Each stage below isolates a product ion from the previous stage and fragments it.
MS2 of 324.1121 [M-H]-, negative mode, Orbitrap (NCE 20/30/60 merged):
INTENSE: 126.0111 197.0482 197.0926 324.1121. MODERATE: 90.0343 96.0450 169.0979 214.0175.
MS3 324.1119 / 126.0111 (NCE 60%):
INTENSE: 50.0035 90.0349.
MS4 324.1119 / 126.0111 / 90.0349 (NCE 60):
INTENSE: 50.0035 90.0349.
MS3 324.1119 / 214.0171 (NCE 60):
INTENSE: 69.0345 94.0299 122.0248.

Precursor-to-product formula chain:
C15H19ClN3O3-, minus C9H14N2O3 gives C6H5ClN-, minus ClH gives C6H4N-
Proposed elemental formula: C15H20ClN3O3. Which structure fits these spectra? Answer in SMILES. CC(C(=O)Nc1ccccc1Cl)N1CCC(O)(C(N)=O)CC1.
